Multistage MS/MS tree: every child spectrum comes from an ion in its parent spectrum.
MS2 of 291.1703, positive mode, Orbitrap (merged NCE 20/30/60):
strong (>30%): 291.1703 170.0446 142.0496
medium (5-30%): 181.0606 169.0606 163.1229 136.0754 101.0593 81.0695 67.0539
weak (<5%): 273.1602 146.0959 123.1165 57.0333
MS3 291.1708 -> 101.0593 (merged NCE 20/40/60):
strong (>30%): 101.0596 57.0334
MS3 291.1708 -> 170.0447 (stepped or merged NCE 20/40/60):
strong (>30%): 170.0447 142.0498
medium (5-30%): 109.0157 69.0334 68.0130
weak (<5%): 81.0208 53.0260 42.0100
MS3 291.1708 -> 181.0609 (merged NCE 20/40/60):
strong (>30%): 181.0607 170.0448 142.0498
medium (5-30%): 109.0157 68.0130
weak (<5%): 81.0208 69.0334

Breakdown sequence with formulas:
C16H23N2O3+ -(C8H14)-> C8H9N2O3+
1. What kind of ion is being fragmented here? [M+H]+
2. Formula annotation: C16H22N2O3
3. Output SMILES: COc1c[nH]c(C(=O)NC2CC2C2CCCCC2)cc1=O
